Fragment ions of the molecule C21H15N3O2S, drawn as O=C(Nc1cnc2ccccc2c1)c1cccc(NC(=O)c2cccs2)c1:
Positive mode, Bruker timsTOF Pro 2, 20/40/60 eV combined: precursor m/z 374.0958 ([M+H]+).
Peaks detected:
374.0962 = 100
110.9902 = 63
230.0276 = 38
169.0527 = 8
184.0220 = 7
171.0563 = 7
202.0324 = 6
146.0604 = 6
170.0600 = 5
356.0844 = 4
201.0247 = 4
174.0378 = 3
